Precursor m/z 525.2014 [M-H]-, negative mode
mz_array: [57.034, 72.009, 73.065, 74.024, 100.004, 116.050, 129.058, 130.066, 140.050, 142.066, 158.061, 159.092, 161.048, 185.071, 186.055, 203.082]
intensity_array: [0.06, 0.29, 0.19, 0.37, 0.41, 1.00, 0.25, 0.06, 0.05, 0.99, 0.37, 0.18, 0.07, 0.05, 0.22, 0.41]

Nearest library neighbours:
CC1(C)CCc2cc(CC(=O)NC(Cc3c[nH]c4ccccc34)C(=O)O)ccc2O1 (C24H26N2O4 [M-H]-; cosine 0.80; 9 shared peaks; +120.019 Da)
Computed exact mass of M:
526.2104
Determine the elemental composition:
C31H30N2O6
Assign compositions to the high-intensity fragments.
203.082 C11H11N2O2-, 158.061 C10H8NO-, 142.066 C10H8N-, 129.058 C9H7N-, 116.050 C8H6N-, 100.004 C3H2NO3-, 74.024 C2H4NO2-, 72.009 C2H2NO2-
Lost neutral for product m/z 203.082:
C20H18O4
Identify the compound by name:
Fmoc-D-Trp(Boc)-OH
Give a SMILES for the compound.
CC(C)(C)OC(=O)n1cc(CC(NC(=O)OCC2c3ccccc3-c3ccccc32)C(=O)O)c2ccccc21
MS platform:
Orbitrap ID-X
Energy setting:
60% (normalized)
